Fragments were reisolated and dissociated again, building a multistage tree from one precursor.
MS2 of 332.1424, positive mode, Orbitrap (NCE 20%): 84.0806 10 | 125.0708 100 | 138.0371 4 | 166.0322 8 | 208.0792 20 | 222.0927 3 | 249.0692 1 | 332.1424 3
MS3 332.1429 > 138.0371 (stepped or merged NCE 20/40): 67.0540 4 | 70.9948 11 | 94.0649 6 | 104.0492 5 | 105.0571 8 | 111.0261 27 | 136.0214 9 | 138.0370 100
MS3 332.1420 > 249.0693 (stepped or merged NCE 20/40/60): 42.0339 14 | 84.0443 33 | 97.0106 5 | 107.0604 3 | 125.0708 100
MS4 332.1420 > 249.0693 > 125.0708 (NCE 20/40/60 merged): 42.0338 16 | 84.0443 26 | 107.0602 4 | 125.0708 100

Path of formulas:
C17H22N3O2S+ -(C10H14N2O2)-> C7H8NS+
1. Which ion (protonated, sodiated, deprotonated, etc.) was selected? [M+H]+
2. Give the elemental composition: C17H21N3O2S
3. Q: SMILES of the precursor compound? Cc1cc(OC2CCN(C(=O)Cc3ccsc3)CC2)nc(C)n1
